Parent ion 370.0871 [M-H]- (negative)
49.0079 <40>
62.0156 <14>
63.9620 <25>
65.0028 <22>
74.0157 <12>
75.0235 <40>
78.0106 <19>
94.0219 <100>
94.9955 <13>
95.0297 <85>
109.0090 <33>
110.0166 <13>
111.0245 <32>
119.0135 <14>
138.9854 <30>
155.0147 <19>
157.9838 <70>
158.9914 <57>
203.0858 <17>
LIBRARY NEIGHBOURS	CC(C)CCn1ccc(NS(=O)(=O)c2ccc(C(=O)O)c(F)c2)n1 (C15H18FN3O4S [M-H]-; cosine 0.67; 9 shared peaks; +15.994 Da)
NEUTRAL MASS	371.0951
CANDIDATE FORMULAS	C15H18FN3O5S (-2.0 ppm), C15H16ClF2N5O2 (-4.5 ppm), C19H18FN3S2 (+4.7 ppm); 62 CHNOPSFCl formulas within 5 ppm
FORMULA	C15H18FN3O5S
FRAGMENTS	138.9854 C6H3O2S-; 119.0135 C7H3O2-; 109.0090 C6H2FO-; 95.0297 C6H4F-; 94.0219 C6H3F-; 75.0235 C6H3-; 63.9620 O2S-
SMILES	COCCn1nc(C)c(NS(=O)(=O)c2ccc(C(=O)O)c(F)c2)c1C
INSTRUMENT	Orbitrap ID-X
COLLISION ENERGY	NCE 60%
